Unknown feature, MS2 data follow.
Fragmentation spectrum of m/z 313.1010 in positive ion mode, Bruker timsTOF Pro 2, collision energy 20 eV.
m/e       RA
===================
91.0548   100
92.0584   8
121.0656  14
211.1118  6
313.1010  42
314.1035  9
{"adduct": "[M+H]+", "formula": "C17H16N2O2S", "smiles": "O(C)c1ccccc1Cc1nnc(SCc2ccccc2)o1"}
